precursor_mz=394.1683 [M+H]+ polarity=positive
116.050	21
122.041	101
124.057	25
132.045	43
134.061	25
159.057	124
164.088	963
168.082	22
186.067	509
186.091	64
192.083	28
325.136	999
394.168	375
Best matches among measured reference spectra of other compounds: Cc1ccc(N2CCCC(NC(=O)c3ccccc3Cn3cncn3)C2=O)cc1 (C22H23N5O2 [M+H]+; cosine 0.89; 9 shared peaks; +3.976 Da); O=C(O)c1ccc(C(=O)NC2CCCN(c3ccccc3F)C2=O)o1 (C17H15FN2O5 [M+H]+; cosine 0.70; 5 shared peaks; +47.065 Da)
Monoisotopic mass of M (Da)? 393.1601
So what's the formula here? C21H20FN5O2
Main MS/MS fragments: 325.136 C19H18FN2O2+; 186.091 C12H12NO+; 164.088 C10H11FN+; 122.041 C7H5FN+
Q: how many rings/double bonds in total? 14
Putative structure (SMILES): O=C(NC1CCCN(c2ccccc2F)C1=O)c1ccccc1Cn1cncn1
Instrument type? Bruker timsTOF Pro 2
Energy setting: 20/40/60 eV combined
CCS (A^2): 185.3
